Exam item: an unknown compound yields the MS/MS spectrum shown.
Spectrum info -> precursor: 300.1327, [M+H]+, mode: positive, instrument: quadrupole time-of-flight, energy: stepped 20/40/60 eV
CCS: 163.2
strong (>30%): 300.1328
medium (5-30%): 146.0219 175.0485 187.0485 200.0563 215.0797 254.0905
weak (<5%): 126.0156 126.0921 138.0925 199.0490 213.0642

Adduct [M+H]+ -> M = 300.1327 - 1.0073 = 299.1254 Da
Within 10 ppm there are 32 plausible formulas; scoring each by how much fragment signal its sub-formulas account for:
C9H22FN5OS2 +1.5 ppm, 91%
C14H16F3N3O +2.9 ppm, 96%
C12H13N9O +3.7 ppm, 92%
Assigned: C14H16F3N3O; ppm error +2.9; rings + double bonds 7.
Going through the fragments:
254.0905 C12H11F3N3+, loss of C2H6O
215.0797 C10H10F3N2+, loss of C4H7NO
213.0642 C10H8F3N2+, loss of C4H9NO
200.0563 C9H7F3N2+, loss of C5H10NO
199.0490 C9H6F3N2+, loss of C5H11NO
187.0485 C8H6F3N2+, loss of C6H11NO
175.0485 C7H6F3N2+, loss of C7H11NO
146.0219 C6H3F3N+, loss of C8H14N2O
138.0925 C8H12NO+, loss of C6H5F3N2
Pieces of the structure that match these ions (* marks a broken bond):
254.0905 *CCN(*)C1CCN(c2cc(C(F)(F)F)ccn2)C1
215.0797 *C1CCN(c2cc(C(F)(F)F)ccn2)C1
213.0642 *C1CCN(c2cc(C(F)(F)F)ccn2)C1
200.0563 *CCN(C*)c1cc(C(F)(F)F)ccn1
Structure: O=C1CCCN1C1CCN(c2cc(C(F)(F)F)ccn2)C1 (C14H16F3N3O).
